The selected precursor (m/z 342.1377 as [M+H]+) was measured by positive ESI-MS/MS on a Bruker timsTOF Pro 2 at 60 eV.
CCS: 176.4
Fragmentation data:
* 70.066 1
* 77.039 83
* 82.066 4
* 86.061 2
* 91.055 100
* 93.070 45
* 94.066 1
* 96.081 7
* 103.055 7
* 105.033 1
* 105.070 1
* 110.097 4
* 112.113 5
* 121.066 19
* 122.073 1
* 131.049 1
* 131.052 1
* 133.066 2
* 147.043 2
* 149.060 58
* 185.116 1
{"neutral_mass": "341.1297", "formula": "C16H23NO5S", "smiles": "Cc1cc(S(=O)(=O)N2CCCC(C(C)O)C2)cc(C(=O)O)c1C"}
